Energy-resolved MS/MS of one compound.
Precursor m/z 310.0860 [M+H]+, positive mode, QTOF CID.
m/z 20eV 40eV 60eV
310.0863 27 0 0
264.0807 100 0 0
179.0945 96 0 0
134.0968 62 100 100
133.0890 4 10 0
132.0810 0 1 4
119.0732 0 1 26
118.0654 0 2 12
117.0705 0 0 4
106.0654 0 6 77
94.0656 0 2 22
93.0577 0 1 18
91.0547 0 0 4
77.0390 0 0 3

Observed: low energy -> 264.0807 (C12H14N3O2S+) base peak; high energy -> 134.0968 (C9H12N+) base peak.
Q: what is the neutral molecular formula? C13H15N3O4S. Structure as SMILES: CC(C)(C(=O)O)c1ccc(NS(=O)(=O)c2cnc[nH]2)cc1.
